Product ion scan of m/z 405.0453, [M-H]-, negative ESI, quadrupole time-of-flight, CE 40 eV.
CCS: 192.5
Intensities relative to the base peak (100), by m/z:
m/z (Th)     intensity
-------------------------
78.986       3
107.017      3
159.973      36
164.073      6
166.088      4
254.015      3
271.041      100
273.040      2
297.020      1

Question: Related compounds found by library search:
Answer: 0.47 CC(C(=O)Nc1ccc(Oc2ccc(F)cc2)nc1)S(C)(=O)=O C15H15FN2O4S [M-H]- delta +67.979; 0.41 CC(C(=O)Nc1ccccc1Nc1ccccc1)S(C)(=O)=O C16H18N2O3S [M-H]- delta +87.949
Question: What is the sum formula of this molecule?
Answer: C16H20Cl2N2O4S
Question: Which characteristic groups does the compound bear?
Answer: amide, sulfone, benzene ring, piperidine, aryl chloride
Question: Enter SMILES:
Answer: CC(C(=O)N1CCCCC1C(=O)Nc1ccc(Cl)c(Cl)c1)S(C)(=O)=O
